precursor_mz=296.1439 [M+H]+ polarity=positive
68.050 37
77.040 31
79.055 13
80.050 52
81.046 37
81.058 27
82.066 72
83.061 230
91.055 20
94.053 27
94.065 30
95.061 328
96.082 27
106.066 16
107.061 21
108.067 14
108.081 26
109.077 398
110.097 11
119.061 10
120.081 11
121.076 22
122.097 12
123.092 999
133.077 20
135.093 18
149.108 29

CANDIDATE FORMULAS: C22H17N (+1.8 ppm), C19H18FNO (-2.1 ppm), C14H21N3O2S (+4.0 ppm); 25 CHNOPSFCl formulas within 10 ppm
FORMULA: C14H21N3O2S
FRAGMENTS: 123.092 C7H11N2+, 109.077 C6H9N2+, 95.061 C5H7N2+, 83.061 C4H7N2+, 82.066 C5H8N+, 81.046 C4H5N2+, 80.050 C5H6N+, 68.050 C4H6N+
RDBE: 6
SMILES: C1C(c2ccnn2C)CC2CCC1N2S(=O)(=O)C1CC1
NAME: 8-(cyclopropanesulfonyl)-3-(1-methyl-1H-pyrazol-5-yl)-8-azabicyclo[3.2.1]octane
INSTRUMENT: Bruker timsTOF Pro 2
COLLISION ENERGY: 60 eV
